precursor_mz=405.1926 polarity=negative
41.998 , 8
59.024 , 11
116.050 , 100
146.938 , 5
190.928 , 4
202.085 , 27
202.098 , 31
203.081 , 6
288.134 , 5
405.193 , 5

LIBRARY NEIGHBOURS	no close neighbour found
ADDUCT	[M-H]-
CANDIDATE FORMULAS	C13H32FN4O7P (+1.5 ppm), C23H26N4O3 (-1.5 ppm), C12H28F2N6O7 (+2.8 ppm), C16H26N10OS (-3.2 ppm); 50 CHNOPSFCl formulas within 5 ppm
FORMULA	C23H26N4O3
DIAGNOSTIC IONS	41.998 = cyanate
SMILES	c12ccccc1ccn2CCNC(=O)NC1CC(=O)N(c2ccc(OCC)cc2)C1
INSTRUMENT	Orbitrap ID-X
COLLISION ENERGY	NCE 20
